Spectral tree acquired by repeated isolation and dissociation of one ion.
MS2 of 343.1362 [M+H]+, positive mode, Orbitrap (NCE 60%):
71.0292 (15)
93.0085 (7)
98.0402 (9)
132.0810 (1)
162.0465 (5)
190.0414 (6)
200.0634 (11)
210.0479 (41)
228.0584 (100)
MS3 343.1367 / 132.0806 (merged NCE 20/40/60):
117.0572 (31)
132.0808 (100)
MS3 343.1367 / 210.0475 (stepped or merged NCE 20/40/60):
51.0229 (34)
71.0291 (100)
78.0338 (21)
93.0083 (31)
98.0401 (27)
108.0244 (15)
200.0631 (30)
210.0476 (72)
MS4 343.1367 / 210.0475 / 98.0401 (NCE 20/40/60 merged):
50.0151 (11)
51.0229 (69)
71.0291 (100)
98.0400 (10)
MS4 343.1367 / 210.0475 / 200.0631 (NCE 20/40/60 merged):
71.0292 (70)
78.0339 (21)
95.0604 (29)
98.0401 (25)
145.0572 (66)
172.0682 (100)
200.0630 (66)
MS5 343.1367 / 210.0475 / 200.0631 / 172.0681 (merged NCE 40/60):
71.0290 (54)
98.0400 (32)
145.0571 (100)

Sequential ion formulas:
C18H17F2N4O+, minus C9H7F2N3O gives C9H10N+
C18H17F2N4O+, minus C9H11N gives C9H6F2N3O+
{"formula": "C18H16F2N4O", "smiles": "Cc1cc(C(F)F)n2ncc(C(=O)N3CCc4ccccc4C3)c2n1"}
